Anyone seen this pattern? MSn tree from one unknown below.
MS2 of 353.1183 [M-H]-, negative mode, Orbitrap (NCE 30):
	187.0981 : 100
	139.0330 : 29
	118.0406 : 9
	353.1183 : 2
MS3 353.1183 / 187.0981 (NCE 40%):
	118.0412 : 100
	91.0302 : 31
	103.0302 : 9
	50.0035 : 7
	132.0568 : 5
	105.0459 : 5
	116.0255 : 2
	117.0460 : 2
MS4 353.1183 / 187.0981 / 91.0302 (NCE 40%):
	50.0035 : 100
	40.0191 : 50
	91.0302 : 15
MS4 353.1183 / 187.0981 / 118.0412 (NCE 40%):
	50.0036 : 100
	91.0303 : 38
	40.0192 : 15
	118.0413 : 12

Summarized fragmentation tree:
C17H17N6OS-, minus C7H6N2OS gives C10H11N4-, minus C5H8N2 gives C5H3N2-
C17H17N6OS-, minus C7H6N2OS gives C10H11N4-, minus C4H7N gives C6H4N3-
FORMULA	C17H18N6OS
NAME	4-(5-cyanopyridin-2-yl)-N-(4-cyclopropyl-1,3-thiazol-2-yl)piperazine-1-carboxamide
SMILES	N#Cc1ccc(N2CCN(C(=O)Nc3nc(C4CC4)cs3)CC2)nc1
